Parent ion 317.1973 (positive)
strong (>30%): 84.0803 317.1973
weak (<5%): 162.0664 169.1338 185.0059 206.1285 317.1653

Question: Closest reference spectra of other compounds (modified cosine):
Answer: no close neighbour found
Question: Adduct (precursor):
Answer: [M+H]+
Question: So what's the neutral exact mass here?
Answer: 316.1899
Question: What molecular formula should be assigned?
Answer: C17H24N4O2
Question: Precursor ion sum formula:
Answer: C17H25N4O2+
Question: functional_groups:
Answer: amide; tertiary amine; pyridine; piperazine; pyrrolidine
Question: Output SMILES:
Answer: Cc1cccc(C(=O)N2CCN(C(=O)CN3CCCC3)CC2)n1
Question: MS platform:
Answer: Orbitrap ID-X
Question: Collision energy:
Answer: NCE 20
